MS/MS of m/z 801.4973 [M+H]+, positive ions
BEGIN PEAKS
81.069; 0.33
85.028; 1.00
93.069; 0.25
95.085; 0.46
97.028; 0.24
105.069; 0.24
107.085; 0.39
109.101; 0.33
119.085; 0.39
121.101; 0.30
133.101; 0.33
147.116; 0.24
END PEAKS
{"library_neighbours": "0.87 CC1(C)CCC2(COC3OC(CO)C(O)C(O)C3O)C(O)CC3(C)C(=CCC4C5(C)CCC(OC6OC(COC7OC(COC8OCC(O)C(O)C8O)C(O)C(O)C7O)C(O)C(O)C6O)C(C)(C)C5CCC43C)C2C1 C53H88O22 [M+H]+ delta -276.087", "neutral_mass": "800.4922", "formula": "C42H72O14", "fragments": "133.101 C10H13+, 119.085 C9H11+, 107.085 C8H11+, 95.085 C7H11+, 85.028 C4H5O2+", "rdbe": "7", "smiles": "CC(CCC(OC1OC(CO)C(O)C(O)C1OC1OC(CO)C(O)C(O)C1O)C(C)(C)O)C1CCC2(C)C3CC=C4C(CCC(O)C4(C)C)C3(C)C(O)CC12C", "name": "Mogroside II-A", "instrument": "Orbitrap ID-X", "collision_energy": "NCE 60"}
